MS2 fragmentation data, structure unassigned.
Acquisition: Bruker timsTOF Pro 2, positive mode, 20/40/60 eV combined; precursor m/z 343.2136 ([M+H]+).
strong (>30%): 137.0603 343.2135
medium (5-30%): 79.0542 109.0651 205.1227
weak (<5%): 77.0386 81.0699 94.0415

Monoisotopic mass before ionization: 342.2056. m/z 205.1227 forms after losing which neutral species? C6H10N4. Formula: C19H26N4O2. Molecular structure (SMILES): COc1ccc(CNc2ccnc(N(C)C)n2)c(OC2CCCC2)c1. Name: N4-{[2-(cyclopentyloxy)-4-methoxyphenyl]methyl}-N2,N2-dimethylpyrimidine-2,4-diamine.
